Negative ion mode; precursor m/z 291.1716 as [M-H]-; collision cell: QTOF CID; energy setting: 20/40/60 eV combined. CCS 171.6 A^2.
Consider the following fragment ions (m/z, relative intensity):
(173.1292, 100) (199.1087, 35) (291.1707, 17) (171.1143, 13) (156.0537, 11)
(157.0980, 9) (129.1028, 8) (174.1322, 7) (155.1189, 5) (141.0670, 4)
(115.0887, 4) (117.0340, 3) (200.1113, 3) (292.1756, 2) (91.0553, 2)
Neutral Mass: 292.1787
Precursor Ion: C16H23N2O3-
Fragments: 199.1087 C9H15N2O3-; 173.1292 C8H17N2O2-; 171.1143 C8H15N2O2-; 157.0980 C7H13N2O2-; 156.0537 C6H8N2O3-; 155.1189 C8H15N2O-; 141.0670 C6H9N2O2-; 129.1028 C6H13N2O-
Neutral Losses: C7H8 (toluene) to 199.1087
Formula: C16H24N2O3
Rdbe: 6
Groups: amide, alcohol, benzene ring
Smiles: C(C(=O)NC(C(=O)NCC(C)O)C(C)C)c1ccccc1
